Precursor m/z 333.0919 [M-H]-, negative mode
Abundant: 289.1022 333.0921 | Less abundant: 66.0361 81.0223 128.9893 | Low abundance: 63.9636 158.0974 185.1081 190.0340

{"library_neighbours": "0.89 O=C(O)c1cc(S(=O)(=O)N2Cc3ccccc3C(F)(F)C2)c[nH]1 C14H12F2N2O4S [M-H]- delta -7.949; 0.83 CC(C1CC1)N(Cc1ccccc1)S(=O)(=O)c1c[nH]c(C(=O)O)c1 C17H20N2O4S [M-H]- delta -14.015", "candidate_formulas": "C8H20ClFN6O3S (+0.5 ppm), C16H18N2O4S (+1.3 ppm), C12H18N2O9 (-6.1 ppm), C15H21F2O2PS (+7.1 ppm), C11H16F2N6O2S (-9.5 ppm); 85 CHNOPSFCl formulas within 10 ppm", "formula": "C16H18N2O4S", "smiles": "CC1(C)CC(NS(=O)(=O)c2c[nH]c(C(=O)O)c2)c2ccccc21", "instrument": "Bruker timsTOF Pro 2", "collision_energy": "20/40/60 eV combined", "ccs": "176.4"}
